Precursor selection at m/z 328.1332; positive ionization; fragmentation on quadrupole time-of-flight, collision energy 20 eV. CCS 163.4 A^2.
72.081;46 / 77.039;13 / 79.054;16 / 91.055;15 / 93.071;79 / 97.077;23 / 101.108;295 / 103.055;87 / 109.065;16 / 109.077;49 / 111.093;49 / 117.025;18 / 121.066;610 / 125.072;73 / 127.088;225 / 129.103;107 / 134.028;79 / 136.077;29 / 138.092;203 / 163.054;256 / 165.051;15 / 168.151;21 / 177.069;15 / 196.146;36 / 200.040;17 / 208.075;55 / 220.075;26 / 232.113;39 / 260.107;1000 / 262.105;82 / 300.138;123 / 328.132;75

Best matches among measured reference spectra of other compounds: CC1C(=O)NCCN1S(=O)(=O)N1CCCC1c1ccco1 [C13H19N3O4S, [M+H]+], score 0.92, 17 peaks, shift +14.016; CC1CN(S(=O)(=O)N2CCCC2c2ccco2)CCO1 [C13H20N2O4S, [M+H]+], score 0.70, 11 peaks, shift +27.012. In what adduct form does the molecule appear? [M+H]+. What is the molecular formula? C14H21N3O4S. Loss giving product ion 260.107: C4H4O. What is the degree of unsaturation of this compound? 6. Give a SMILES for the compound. CCC1C(=O)NCCN1S(=O)(=O)N1CCCC1c1ccco1.
